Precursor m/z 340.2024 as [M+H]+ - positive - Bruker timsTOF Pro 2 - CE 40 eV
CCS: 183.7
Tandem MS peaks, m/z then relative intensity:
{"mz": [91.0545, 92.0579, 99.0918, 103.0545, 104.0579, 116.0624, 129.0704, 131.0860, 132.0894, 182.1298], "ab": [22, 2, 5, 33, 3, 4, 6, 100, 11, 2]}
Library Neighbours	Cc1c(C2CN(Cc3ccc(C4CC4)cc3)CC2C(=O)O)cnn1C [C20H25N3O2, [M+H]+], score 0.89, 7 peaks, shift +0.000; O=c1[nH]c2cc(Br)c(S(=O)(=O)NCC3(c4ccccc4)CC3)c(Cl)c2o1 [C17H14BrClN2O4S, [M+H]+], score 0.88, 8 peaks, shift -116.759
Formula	C20H25N3O2
Precursor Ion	C20H26N3O2+
Fragments	131.0860 C10H11+; 129.0704 C10H9+; 103.0545 C8H7+; 99.0918 C5H11N2+; 91.0545 C7H7+
Smiles	Cc1cc(CN2CCN(C(=O)C3(c4ccccc4)CCC3)CC2)no1
Name	1-[(5-methyl-1,2-oxazol-3-yl)methyl]-4-(1-phenylcyclobutanecarbonyl)piperazine
